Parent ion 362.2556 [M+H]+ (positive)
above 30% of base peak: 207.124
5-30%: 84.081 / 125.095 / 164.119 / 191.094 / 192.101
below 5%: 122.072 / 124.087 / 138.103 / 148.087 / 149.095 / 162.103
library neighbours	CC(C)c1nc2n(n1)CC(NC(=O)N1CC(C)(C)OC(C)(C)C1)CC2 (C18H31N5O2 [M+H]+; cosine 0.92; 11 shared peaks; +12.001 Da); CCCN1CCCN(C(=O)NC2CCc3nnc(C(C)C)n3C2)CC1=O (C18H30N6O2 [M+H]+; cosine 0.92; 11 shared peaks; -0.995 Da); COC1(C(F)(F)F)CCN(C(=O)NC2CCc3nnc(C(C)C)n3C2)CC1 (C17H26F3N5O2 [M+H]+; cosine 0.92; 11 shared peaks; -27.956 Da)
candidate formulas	C19H31N5O2 (+1.5 ppm), C17H36N3O3P (-3.1 ppm), C18H36ClN3O2 (-3.5 ppm), C14H32ClN9 (+3.9 ppm), C19H36FNO2S (+9.0 ppm); 14 CHNOPSFCl formulas within 10 ppm
formula	C19H31N5O2
fragments	207.124 C10H15N4O+; 192.101 C11H14NO2+; 191.094 C9H11N4O+; 164.119 C9H14N3+; 125.095 C8H13O+
groups	urea; piperidine
smiles	C1CCC1OC1CCCN(C(=O)NC2CCc3nnc(C(C)C)n3C2)C1
name	3-cyclobutoxy-N-[3-(propan-2-yl)-5H,6H,7H,8H-[1,2,4]triazolo[4,3-a]pyridin-6-yl]piperidine-1-carboxamide
instrument	Bruker timsTOF Pro 2
collision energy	60 eV
ccs	189.1
